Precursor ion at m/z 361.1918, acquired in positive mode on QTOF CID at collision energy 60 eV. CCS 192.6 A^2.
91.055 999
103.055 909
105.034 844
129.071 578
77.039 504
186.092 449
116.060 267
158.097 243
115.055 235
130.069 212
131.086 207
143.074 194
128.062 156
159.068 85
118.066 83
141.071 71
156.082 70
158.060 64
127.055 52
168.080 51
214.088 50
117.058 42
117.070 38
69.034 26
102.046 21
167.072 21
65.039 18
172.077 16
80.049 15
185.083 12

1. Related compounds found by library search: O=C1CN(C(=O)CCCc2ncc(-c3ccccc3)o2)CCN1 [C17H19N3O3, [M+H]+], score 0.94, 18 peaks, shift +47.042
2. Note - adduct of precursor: [M+H]+
3. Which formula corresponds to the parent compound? C23H24N2O2
4. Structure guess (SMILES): C(=O)(CCCc1ncc(-c2ccccc2)o1)NCC1(c2ccccc2)CC1
